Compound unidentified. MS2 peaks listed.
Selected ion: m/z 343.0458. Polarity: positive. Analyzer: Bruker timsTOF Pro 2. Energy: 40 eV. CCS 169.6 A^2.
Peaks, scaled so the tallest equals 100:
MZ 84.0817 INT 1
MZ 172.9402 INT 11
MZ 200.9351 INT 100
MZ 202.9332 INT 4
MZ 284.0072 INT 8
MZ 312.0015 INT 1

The [M+H]+ assignment implies a neutral mass of 343.0458 - 1.0073 = 342.0385 Da.
The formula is C14H16BrFN2O2 (+1.8 ppm, RDBE 7).
What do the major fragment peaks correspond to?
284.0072 C12H12BrFNO+, loss of C2H5NO
200.9351 C7H3BrFO+, loss of C7H14N2O
172.9402 C6H3BrF+, loss of C8H14N2O2
Here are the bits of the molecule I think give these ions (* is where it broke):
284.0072 *C1CCCN(C(=O)c2cc(F)cc(Br)c2)C1
200.9351 *C(=O)c1cc(F)cc(Br)c1
172.9402 *c1cc(F)cc(Br)c1
Formula C14H16BrFN2O2 - structure CNC(=O)C1CCCN(C(=O)c2cc(F)cc(Br)c2)C1.
